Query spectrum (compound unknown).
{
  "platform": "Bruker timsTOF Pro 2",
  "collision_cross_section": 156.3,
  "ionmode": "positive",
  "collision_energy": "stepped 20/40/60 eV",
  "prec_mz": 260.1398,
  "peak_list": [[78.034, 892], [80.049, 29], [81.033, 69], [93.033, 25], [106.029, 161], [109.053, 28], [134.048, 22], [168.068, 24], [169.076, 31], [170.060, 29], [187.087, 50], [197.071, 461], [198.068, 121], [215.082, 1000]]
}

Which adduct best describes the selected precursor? [M+H]+. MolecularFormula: C14H17N3O2. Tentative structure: n1ccccc1C(=O)NCC(c1ccco1)N(C)C.
